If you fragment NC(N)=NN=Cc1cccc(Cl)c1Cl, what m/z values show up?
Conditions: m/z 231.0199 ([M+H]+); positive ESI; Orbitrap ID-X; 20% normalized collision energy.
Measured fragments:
231.020:999 213.994:298 171.972:105 85.051:32
